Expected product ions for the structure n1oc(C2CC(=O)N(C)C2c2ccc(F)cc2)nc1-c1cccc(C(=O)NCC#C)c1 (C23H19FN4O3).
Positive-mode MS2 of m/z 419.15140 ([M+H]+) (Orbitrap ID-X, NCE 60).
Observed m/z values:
>30%	133.04463	135.06021
5-30%	55.01768	58.02854	115.05400	123.02389	138.07124	145.03950	161.03961	171.05507	192.08179	218.06120
